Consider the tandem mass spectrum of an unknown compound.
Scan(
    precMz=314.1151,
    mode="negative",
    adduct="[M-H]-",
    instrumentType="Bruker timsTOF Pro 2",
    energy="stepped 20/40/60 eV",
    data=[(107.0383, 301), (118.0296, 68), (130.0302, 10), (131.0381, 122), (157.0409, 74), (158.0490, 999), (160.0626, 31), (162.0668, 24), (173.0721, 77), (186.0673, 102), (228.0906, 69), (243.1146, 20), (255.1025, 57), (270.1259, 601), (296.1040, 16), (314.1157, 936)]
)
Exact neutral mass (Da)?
315.1219
Deduce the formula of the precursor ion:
C16H16N3O4-
Ion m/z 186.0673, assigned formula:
C10H8N3O-
Suggest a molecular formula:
C16H17N3O4
Which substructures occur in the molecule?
carboxylic acid, amide, methoxy, benzene ring, pyrazole
Identify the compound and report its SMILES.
COc1ccc(-n2ccc(CNC(=O)C3CC3C(=O)O)n2)cc1
